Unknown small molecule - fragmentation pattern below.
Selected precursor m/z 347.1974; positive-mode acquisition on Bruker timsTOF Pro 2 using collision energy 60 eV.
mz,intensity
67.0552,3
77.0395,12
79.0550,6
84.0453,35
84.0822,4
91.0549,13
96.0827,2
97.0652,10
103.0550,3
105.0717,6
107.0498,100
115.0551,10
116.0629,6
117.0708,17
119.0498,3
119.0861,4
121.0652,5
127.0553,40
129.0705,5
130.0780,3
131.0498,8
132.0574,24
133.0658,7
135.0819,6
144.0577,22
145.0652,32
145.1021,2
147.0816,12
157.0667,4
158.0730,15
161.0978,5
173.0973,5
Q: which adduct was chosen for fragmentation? [M+H]+. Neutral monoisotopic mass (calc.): 346.1893. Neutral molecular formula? C19H26N2O4. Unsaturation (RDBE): 8. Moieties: amide; lactam; benzene ring. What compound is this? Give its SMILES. CCOc1ccc(C2(CNC(=O)C3CCC(=O)N3)CCOCC2)cc1.
